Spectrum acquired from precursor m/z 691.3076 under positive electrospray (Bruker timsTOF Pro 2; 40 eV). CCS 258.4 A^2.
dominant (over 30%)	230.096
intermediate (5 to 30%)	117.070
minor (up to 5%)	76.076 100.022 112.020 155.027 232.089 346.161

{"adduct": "[2M+H]+", "neutral_mass": "345.1511", "formula": "C18H23N3O2S", "precursor_ion": "C36H47N6O4S2+", "fragments": "230.096 C9H16N3O2S+; 155.027 C6H7N2OS+; 117.070 C9H9+; 100.022 C4H6NS+", "groups": "alcohol, urea, benzene ring, thiazole", "smiles": "Cc1ncc(CNC(=O)N(CCCO)C2CCc3ccccc32)s1"}
